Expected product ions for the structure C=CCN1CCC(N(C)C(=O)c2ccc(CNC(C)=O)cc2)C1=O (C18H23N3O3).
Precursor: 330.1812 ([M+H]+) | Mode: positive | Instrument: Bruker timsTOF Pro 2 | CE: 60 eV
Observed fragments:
minor	107.049 [C7H7O+],91.055 [C7H7+]
intermediate	176.071 [C10H10NO2+],148.076 [C9H10NO+],116.050 [C8H6N+],105.034 [C7H5O+]
dominant	134.061 [C8H8NO+],106.066 [C7H8N+],89.039 [C7H5+],79.055 [C6H7+],77.039 [C6H5+]
